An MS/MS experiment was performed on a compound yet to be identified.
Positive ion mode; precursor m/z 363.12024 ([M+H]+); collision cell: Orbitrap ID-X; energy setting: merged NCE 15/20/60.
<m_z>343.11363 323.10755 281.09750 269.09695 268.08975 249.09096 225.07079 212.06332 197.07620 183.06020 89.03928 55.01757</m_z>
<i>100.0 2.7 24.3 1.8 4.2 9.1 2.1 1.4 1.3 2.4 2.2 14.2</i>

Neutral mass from [M+H]+: 363.12024 - 1.0073 = 362.1130 Da.
57 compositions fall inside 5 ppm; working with C20H17F3O3 (0.0 ppm; RDBE 11).
Major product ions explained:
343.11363 C20H17F2O3+, loss of hydrogen fluoride (FH)
281.09750 C18H14FO2+, loss of C2H4F2O
268.08975 C17H13FO2+, loss of C3H5F2O
249.09096 C17H13O2+, loss of C3H5F3O
55.01757 C3H3O+, loss of C17H15F3O2
Record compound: 9-[2-(trifluoromethyl)phenyl]-3,4,5,6,7,9-hexahydro-1H-xanthene-1,8(2H)-dione [C20H17F3O3] O=C1CCCC2=C1C(c1ccccc1C(F)(F)F)C1=C(CCCC1=O)O2
